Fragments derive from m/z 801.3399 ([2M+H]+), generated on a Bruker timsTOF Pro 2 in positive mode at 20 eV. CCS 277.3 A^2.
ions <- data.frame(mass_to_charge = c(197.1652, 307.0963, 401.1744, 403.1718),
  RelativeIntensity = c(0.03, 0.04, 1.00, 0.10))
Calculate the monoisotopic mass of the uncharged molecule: 400.1666
Anyone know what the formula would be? C21H25ClN4O2
Any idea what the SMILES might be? CC(=O)N1CCN(C(=O)c2c[nH]nc2-c2cccc(Cl)c2)CC12CCCCC2
